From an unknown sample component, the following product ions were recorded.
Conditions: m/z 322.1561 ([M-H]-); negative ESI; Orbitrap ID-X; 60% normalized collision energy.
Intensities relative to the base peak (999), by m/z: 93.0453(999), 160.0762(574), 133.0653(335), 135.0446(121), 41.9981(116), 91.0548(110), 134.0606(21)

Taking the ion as [M-H]-, the neutral mass is 322.1561 + 1.0073 = 323.1634 Da.
5 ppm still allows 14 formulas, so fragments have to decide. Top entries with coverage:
C19H21N3O2 0.0 ppm, 100%
C9H19F2N9O2 +1.2 ppm, 100%
C16H22FN3O3 -3.5 ppm, 100%
Fragment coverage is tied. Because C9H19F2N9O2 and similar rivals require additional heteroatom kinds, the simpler C19H21N3O2 is chosen (0.0 ppm; RDBE 11).
Which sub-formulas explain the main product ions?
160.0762 C10H10NO-, loss of C9H10N2O
133.0653 C9H9O-, loss of C10H11N3O
93.0453 C5H5N2-, loss of C14H15NO2
91.0548 C7H7-, loss of C12H13N3O2
41.9981 CNO-, loss of C18H20N2O; cyanate
Proposed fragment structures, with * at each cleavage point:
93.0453 *Nc1ccncc1
91.0548 *c1ccc(C)cc1
Hit: 1-(4-methylbenzoyl)-N-(pyridin-4-yl)piperidine-3-carboxamide, C19H21N3O2, Cc1ccc(C(=O)N2CCCC(C(=O)Nc3ccncc3)C2)cc1
